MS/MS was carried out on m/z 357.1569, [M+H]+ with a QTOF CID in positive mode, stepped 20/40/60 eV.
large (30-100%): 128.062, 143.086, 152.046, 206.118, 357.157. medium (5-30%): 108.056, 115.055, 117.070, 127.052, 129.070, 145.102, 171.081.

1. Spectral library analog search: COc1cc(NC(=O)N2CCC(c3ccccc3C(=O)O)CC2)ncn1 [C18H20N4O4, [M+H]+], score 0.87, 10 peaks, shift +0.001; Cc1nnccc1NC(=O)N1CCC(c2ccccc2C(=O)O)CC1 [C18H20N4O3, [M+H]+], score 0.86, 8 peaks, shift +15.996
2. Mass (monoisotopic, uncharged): 356.1485
3. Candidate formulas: C18H20N4O4 (+3.3 ppm), C18H28O3S2 (+4.6 ppm), C17H23F2N2O2P (+8.7 ppm); 70 CHNOPSFCl formulas within 10 ppm
4. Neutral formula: C18H20N4O4
5. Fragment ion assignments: 206.118 C12H16NO2+, 171.081 C12H11O+, 152.046 C6H6N3O2+, 143.086 C11H11+, 129.070 C10H9+, 128.062 C10H8+, 117.070 C9H9+, 108.056 C5H6N3+
6. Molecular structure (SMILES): c1ccc(C(=O)O)c(C2CCN(C(=O)Nc3ccnc(OC)n3)CC2)c1
